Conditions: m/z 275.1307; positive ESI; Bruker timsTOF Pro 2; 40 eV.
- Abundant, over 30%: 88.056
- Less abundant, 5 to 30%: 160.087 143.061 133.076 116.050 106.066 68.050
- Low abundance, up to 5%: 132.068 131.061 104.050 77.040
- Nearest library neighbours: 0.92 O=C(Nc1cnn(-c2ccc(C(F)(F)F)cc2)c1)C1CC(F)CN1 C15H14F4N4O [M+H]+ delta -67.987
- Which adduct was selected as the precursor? [M+H]+
- Formula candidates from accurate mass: C14H15FN4O (+1.6 ppm), C10H20F2O6 (+2.3 ppm), C17H14N4 (+5.8 ppm); 21 CHNOPSFCl formulas within 10 ppm
- Anyone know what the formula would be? C14H15FN4O
- Assign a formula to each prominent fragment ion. 160.087 C9H10N3+, 143.061 C9H7N2+, 88.056 C4H7FN+, 68.050 C4H6N+
- Propose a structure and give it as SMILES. O=C(Nc1cnn(-c2ccccc2)c1)C1CC(F)CN1
